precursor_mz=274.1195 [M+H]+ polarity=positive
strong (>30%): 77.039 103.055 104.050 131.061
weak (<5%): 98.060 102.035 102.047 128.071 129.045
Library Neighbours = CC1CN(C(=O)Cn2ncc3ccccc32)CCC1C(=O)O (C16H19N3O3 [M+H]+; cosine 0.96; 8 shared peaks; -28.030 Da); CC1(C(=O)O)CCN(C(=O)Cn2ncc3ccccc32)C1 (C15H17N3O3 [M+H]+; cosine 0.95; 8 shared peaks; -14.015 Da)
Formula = C14H15N3O3
Smiles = O=C(O)C1CCN(C(=O)Cn2ncc3ccccc32)C1
Instrument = Bruker timsTOF Pro 2
Collision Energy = 60 eV
Ccs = 161.9
